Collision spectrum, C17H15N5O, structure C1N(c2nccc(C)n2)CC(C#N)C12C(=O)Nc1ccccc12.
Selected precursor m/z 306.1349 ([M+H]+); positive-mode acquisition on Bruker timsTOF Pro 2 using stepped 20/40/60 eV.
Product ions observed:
93.0452/8
103.0546/4
110.0717/8
115.0547/7
122.0718/27
128.0507/3
130.0656/25
140.0503/4
142.0657/6
146.0607/3
157.0766/7
158.0607/9
169.0766/5
170.0622/7
179.0611/3
185.0717/3
197.0717/11
279.1247/13
288.1250/3
306.1358/100
CCS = 174.0
